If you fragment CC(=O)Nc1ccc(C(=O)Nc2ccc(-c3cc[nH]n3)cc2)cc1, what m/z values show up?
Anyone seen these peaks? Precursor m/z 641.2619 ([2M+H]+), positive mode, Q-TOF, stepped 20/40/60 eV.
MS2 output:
strong (>30%): 321.1345
medium (5-30%): 120.0462 279.1268
Ion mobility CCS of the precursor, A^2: 264.6
